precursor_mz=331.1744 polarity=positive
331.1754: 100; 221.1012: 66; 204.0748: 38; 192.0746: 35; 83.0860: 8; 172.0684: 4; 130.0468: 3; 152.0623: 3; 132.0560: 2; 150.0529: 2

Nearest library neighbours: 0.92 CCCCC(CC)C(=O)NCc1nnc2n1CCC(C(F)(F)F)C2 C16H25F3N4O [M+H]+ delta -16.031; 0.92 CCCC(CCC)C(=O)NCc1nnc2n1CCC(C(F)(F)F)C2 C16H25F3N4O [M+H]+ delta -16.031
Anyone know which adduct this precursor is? [M+H]+
Provide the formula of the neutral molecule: C15H21F3N4O
Report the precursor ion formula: C15H22F3N4O+
Peak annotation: 221.1012 C8H12F3N4+; 204.0748 C8H9F3N3+; 192.0746 C7H9F3N3+; 172.0684 C7H8F2N3+; 83.0860 C6H11+
Which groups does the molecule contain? amide; trifluoromethyl
What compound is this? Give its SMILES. O=C(NCc1nnc2n1CCC(C(F)(F)F)C2)C1CCCCC1
MS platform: Bruker timsTOF Pro 2
CE: stepped 20/40/60 eV
Collision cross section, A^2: 178.8
